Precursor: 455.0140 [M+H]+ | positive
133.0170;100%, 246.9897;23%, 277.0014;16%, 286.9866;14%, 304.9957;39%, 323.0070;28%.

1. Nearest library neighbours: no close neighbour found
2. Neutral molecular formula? C18H15ClN2O6S2
3. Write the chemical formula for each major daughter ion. 133.0170 C4H6ClN2O+
4. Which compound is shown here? Sitaxsentan
5. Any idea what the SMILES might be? Cc1cc2c(cc1CC(=O)c1sccc1S(=O)(=O)Nc1onc(C)c1Cl)OCO2
6. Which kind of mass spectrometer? Orbitrap ID-X
7. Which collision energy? 15% (normalized)
